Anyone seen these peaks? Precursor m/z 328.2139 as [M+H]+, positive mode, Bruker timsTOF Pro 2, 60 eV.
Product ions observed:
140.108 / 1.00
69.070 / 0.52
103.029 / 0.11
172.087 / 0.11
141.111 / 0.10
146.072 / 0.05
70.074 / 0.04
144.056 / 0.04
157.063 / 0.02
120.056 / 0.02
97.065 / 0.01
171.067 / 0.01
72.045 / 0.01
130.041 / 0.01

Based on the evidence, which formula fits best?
C18H25N5O
Best-matching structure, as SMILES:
N#Cc1cccc(N2CCN(CCNC(=O)C3CCCC3)CC2)n1
